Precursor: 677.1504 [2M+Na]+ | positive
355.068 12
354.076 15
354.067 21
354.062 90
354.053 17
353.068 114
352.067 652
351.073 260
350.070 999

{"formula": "C16H19Cl2NO2", "precursor_ion": "C32H38Cl4N2NaO4+", "instrument": "Bruker timsTOF Pro 2", "collision_energy": "20/40/60 eV combined", "ccs": "264.7"}
